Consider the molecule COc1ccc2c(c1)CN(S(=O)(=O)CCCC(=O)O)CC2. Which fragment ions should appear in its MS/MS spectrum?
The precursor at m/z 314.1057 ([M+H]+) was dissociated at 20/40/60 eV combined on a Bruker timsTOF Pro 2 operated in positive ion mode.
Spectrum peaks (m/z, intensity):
87.0433 180 C4H7O2+
91.0551 383 C7H7+
104.0633 83 C8H8+
115.0533 98 C9H7+
117.0594 123 C5H11NS+
135.0833 140
149.0978 105
160.0760 81 C10H10NO+
162.0919 132 C10H12NO+
164.1070 166 C10H14NO+
190.0853 198
215.1061 177
232.1353 358
296.0967 999 C14H18NO4S+
CCS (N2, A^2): 167.8
